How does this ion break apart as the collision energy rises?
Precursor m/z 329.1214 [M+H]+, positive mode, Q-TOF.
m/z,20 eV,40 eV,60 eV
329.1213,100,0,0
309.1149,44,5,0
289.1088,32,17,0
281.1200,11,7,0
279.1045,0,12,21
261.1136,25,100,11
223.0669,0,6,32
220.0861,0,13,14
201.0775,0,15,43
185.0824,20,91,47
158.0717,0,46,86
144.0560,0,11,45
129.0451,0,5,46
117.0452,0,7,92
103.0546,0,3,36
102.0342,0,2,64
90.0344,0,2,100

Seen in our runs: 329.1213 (C17H15F2N4O+) tops the low-energy scan, 90.0344 (C6H4N+) tops the high-energy scan.
Elemental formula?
C17H14F2N4O
Q: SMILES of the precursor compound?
Cc1nc(-c2cccc(NC(=O)C(F)(F)c3ccccc3)c2)n[nH]1
